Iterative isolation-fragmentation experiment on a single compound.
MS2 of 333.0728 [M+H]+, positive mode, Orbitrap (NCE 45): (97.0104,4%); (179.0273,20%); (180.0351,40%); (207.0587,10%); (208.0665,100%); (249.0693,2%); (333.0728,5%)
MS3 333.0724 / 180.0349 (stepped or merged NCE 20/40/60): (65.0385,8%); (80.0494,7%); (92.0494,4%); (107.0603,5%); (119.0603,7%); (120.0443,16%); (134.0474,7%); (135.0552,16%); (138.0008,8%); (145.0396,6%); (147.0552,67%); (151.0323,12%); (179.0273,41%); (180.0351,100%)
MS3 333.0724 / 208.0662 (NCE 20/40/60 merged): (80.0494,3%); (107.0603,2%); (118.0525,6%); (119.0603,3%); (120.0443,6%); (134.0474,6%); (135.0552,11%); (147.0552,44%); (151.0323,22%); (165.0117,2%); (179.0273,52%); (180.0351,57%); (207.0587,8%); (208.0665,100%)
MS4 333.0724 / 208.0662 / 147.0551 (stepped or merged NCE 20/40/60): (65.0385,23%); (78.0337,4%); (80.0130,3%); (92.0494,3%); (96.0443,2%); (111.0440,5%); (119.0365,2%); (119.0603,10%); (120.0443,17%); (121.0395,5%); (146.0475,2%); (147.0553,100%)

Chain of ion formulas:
C16H17N2O2S2+, minus C8H9OS gives C8H8N2OS+
C16H17N2O2S2+, minus C6H5OS gives C10H12N2OS+, minus C2H5S gives C8H7N2O+
formula	C16H16N2O2S2
smiles	CCOc1ccc2c(c1)nc(SCC(=O)c1cccs1)n2C
